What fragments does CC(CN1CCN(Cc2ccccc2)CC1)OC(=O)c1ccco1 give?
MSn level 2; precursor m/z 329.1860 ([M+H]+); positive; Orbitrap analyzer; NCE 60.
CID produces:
56.0494:7 [C3H6N+] 58.0651:4 [C3H8N+] 70.0650:10 [C4H8N+] 72.0806:8 [C4H10N+] 82.0650:3 [C5H8N+] 83.0603:5 [C4H7N2+] 84.0807:8 [C5H10N+] 91.0542:100 [C7H7+] 93.0695:8 [C7H9+] 94.0647:4 [C6H8N+] 95.0127:48 [C5H3O2+] 95.0488:3 [C6H7O+] 97.0760:9 [C5H9N2+] 98.0964:13 [C6H12N+] 99.0916:7 [C5H11N2+] 111.0917:5 [C6H11N2+] 119.0601:4 121.0645:12 122.0597:7 [C7H8NO+] 126.1152:11 [C7H14N2+]
